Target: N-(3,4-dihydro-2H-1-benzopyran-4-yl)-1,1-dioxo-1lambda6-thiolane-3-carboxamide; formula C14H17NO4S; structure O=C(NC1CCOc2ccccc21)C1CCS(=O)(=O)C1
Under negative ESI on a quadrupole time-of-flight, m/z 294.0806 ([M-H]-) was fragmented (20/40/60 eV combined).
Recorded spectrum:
+++ [30-100%]: 294.0800 [C14H16NO4S-], 120.0460 [C7H6NO-], 90.9874 [C2H3O2S-] | ++ [5-30%]: 93.0348 [C6H5O-], 228.1043 [C14H14NO2-], 63.9644 [O2S-] | + [0-5%]: 184.0762 [C12H10NO-], 92.0261 [C6H4O-], 159.0819 [C11H11O-], 202.0834, 202.0879 [C12H12NO2-]
